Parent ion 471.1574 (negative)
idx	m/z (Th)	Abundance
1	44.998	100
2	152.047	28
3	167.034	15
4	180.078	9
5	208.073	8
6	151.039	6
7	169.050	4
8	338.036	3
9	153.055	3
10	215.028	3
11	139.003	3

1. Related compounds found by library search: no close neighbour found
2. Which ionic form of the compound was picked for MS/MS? [M+HCOO]-
3. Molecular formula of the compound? C23H26N2O4S
4. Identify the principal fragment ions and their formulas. 208.073 C11H12O4-, 180.078 C10H12O3-
5. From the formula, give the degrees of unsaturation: 12
6. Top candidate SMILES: C(C)Oc1cc(C(=O)NCc2cncc(-c3ccsc3)c2)cc(OCC)c1OCC
7. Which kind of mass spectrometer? Orbitrap ID-X
8. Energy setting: NCE 60%
